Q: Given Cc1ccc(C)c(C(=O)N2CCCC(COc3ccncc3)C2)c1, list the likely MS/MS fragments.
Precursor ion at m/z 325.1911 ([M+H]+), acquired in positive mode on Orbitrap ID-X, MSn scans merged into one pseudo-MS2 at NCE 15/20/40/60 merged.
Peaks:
{"mzs": [325.1910, 230.1539, 133.0647, 123.0804, 105.0698, 103.0541, 95.0490, 79.0541, 77.0384, 51.0229],
 "intensities": [33, 543, 1000, 92, 555, 105, 100, 191, 172, 47],
 "assignment": ["C20H25N2O2+", "C15H20NO+", "C9H9O+", "", "C8H9+", "C8H7+", "C6H7O+", "C6H7+", "C6H5+", "C4H3+"]}
